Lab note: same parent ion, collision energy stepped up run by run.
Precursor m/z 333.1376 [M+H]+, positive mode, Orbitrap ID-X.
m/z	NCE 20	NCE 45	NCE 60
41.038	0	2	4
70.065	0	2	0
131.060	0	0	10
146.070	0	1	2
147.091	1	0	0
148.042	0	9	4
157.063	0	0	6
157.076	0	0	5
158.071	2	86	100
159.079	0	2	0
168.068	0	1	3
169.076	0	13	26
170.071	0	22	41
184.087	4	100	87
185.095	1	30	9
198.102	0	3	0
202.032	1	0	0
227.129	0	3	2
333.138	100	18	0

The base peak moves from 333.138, C16H21N4O2S+, at the lowest energy to 158.071, C9H8N3+, at the highest.
- Annotate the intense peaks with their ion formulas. 185.095 C11H11N3+, 184.087 C11H10N3+, 170.071 C10H8N3+, 169.076 C11H9N2+, 158.071 C9H8N3+, 131.060 C8H7N2+
- Determine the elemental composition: C16H20N4O2S
- SMILES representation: CN(CC1CN(c2ncnc3ccccc23)C1)S(=O)(=O)C1CC1
